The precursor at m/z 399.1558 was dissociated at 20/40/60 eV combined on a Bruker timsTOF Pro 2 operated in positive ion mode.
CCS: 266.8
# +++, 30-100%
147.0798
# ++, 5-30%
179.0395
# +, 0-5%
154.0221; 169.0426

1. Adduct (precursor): [M+NH4]+
2. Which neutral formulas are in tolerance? C19H21F2NO3S (+2.5 ppm), C11H20FN7O5S (-2.9 ppm), C10H20F4N5O4P (+8.1 ppm), C17H20F5NOS (+8.9 ppm); 117 CHNOPSFCl formulas within 10 ppm
3. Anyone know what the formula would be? C19H21F2NO3S
4. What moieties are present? sulfonamide; benzene ring; aryl fluoride
5. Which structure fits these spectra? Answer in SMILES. CCN(Cc1c(F)cccc1F)S(=O)(=O)CCc1ccc2c(c1)CCO2
6. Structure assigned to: N-[(2,6-difluorophenyl)methyl]-2-(2,3-dihydro-1-benzofuran-5-yl)-N-ethylethane-1-sulfonamide
